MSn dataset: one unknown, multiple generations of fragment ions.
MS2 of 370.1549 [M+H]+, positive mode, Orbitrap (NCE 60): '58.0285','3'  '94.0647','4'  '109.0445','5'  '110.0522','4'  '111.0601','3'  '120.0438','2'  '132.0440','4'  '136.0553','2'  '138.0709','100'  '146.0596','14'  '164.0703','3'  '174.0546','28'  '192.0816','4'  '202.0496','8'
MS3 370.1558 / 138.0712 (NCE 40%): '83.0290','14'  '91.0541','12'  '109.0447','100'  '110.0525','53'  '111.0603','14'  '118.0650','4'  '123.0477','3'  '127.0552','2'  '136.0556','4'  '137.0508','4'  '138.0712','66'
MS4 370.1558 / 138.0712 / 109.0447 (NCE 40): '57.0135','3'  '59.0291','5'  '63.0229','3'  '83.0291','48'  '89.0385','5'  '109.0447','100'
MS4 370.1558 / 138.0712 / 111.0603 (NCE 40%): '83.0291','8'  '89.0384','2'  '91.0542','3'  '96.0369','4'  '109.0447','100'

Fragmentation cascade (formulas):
C20H21FN3O3+, minus C12H12N2O3 gives C8H9FN+, minus CH3N gives C7H6F+
C20H21FN3O3+, minus C12H12N2O3 gives C8H9FN+, minus CHN gives C7H8F+
Q: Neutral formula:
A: C20H20FN3O3
Q: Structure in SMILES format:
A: C1C(C(=O)Nc2cccc(C(=O)NC)c2)CC(=O)N1c1ccc(F)c(C)c1
